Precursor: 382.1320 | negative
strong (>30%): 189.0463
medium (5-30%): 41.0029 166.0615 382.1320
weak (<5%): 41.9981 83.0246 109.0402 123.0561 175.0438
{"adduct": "[M-H]-", "candidate_formulas": "C19H18FN5O3 (-0.2 ppm), C13H26ClN5O4S (-0.3 ppm), C9H24F3N7O2S2 (+2.0 ppm); 48 CHNOPSFCl formulas within 5 ppm", "formula": "C19H18FN5O3", "fragments": "166.0615 C7H8N3O2-; 109.0402 C5H5N2O-; 41.0029 C2HO-", "rdbe": "13", "smiles": "Cc1cc(=O)n(CC(=O)NCCn2nc(-c3ccc(F)cc3)ccc2=O)cn1", "instrument": "Orbitrap ID-X", "collision_energy": "stepped or merged NCE 20/30/60"}
